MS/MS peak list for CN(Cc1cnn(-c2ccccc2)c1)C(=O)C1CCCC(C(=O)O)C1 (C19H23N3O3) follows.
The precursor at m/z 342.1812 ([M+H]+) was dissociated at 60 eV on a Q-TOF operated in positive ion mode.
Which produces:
strong (>30%): 157.0765 [C10H9N2+] 130.0659 128.0508 [C9H6N+] 77.0392 [C6H5+]
medium (5-30%): 156.0689 [C10H8N2+] 155.0614 [C10H7N2+] 142.0531 [C9H6N2+] 140.0504 [C10H6N+] 117.0581 104.0499 103.0549 81.0706 [C6H9+] 79.0550 [C6H7+]
weak (<5%): 119.0606 118.0527
Ion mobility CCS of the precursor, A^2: 184.7
